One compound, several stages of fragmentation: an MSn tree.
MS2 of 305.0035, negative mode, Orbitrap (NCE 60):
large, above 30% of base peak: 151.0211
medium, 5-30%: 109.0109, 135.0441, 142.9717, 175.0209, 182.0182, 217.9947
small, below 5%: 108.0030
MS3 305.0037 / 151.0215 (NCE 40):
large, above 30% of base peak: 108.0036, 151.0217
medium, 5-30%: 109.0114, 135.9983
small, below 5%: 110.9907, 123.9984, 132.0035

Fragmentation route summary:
C15H10ClO3S-, minus C7H3ClO2 gives C8H7OS-
1. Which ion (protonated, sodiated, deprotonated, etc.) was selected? [M-H]-
2. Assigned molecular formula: C15H11ClO3S
3. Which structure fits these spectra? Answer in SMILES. CC(=O)c1ccc(Sc2ccc(Cl)cc2C(=O)O)cc1
